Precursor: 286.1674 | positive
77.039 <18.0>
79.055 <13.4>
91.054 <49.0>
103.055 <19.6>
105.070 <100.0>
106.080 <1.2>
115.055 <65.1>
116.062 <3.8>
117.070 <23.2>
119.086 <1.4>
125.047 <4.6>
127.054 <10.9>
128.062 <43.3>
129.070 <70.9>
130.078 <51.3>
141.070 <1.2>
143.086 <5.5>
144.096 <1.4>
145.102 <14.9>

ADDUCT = [M+H]+
NEUTRAL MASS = 285.1590
CANDIDATE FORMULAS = C15H19N5O (+4.1 ppm), C12H23N5OS (-7.7 ppm), C10H19F4N5 (+8.6 ppm), C12H25F2NO2S (+9.5 ppm); 14 CHNOPSFCl formulas within 10 ppm
FORMULA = C15H19N5O
FRAGMENTS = 130.078 C10H10+, 129.070 C10H9+, 115.055 C9H7+, 105.070 C8H9+, 91.054 C7H7+
SMILES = Cc1ccccc1C1CCCN1C(=O)CCc1nn[nH]n1
INSTRUMENT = Bruker timsTOF Pro 2
COLLISION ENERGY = 60 eV
